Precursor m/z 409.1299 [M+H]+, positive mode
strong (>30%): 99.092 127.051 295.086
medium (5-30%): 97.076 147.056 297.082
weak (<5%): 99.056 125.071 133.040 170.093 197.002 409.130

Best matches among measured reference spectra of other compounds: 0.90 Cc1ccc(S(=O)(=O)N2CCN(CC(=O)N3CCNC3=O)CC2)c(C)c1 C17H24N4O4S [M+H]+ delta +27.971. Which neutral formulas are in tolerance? C12H27F2N4O3PS2 (-1.0 ppm), C16H20N6O5S (+2.5 ppm), C19H22ClFN4OS (+9.6 ppm); 198 CHNOPSFCl formulas within 10 ppm. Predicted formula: C16H20N6O5S. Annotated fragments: 295.086 C12H15N4O3S+; 147.056 C8H7N2O+; 127.051 C5H7N2O2+; 99.092 C5H11N2+; 97.076 C5H9N2+. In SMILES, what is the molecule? O=C(CN1CCN(S(=O)(=O)c2ccc3[nH]c(=O)[nH]c3c2)CC1)N1CCNC1=O. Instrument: Bruker timsTOF Pro 2. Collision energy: 40 eV. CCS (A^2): 202.2.
